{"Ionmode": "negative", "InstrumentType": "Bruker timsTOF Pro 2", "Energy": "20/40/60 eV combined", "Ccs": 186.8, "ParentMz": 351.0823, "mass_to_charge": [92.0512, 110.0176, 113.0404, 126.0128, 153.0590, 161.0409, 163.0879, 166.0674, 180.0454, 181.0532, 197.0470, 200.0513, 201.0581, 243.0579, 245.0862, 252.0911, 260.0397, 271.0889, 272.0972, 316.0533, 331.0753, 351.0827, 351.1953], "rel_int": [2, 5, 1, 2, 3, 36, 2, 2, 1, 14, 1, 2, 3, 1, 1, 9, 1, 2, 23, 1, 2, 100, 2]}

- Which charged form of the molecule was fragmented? [M-H]-
- What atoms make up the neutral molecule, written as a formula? C16H17FN2O4S
- Assigned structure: CCNC(=O)c1ccc(NS(=O)(=O)c2ccc(OC)cc2F)cc1
